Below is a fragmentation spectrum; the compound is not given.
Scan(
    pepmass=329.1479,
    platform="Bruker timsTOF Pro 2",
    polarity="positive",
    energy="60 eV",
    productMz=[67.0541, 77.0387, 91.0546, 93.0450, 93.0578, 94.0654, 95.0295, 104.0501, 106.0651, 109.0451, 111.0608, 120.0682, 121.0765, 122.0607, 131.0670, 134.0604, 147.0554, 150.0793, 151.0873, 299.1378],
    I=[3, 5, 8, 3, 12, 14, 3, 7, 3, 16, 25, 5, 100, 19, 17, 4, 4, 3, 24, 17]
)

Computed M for [M+H]+: 329.1479 - 1.0073 = 328.1406
Exam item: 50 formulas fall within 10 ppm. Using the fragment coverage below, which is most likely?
C16H19F3N2O2 +2.3 ppm, 100%
C16H22F2N2OS -4.5 ppm, 100%
C19H18F2N2O +5.8 ppm, 100%
The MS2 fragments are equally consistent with C16H19F3N2O2 and with C19H18F2N2O; C16H19F3N2O2 is the formula (+2.3 ppm, RDBE 7).
Diagnostic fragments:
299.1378 C15H18F3N2O+, loss of formaldehyde (CH2O)
131.0670 C7H9F2+, loss of C9H11FN2O2
121.0765 C7H9N2+, loss of C9H11F3O2
120.0682 C7H8N2+, loss of C9H12F3O2
111.0608 C7H8F+, loss of C9H12F2N2O2
109.0451 C7H6F+, loss of C9H14F2N2O2
94.0654 C6H8N+, loss of C10H12F3NO2
93.0578 C6H7N+, loss of C10H13F3NO2
91.0546 C7H7+, loss of C9H13F3N2O2
The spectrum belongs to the C16H19F3N2O2 compound n1cc(NC(=O)C2CCCCC2C(F)(F)F)cc2c1CCOC2.
